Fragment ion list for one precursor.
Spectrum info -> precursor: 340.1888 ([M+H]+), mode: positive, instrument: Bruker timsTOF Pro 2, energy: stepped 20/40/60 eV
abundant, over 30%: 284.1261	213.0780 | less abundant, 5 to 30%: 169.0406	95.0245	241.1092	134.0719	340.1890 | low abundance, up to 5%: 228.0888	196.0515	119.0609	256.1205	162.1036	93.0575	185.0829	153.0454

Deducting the [M+H]+ adduct from the precursor gives 340.1888 - 1.0073 = 339.1815 Da.
Exam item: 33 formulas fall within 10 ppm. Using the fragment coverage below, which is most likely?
C17H21N7O +2.3 ppm, 100%
C9H22F5N7O +2.7 ppm, 45%
C13H26FN3O6 +2.8 ppm, 72%
C17H29N3S2 +3.6 ppm, 79%
C22H23F2N +4.9 ppm, 42%
C17H29N3S2 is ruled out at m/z 169.0406, a fragment that C17H21N7O explains as C10H5N2O+.
The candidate C17H21N7O wins on explained fragment intensity; error +2.3 ppm, RDBE 11.
Main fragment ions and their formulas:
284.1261 C13H14N7O+, loss of butene (C4H8)
169.0406 C10H5N2O+, loss of C7H17N5
134.0719 C7H8N3+, loss of C10H14N4O
119.0609 C7H7N2+, loss of C10H15N5O
95.0245 C4H3N2O+, loss of C13H19N5
The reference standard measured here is 1-tert-butyl-N-[3-(1-ethyl-1H-1,2,3,4-tetrazol-5-yl)phenyl]-1H-pyrazole-4-carboxamide, C17H21N7O, CCn1nnnc1-c1cccc(NC(=O)c2cnn(C(C)(C)C)c2)c1.
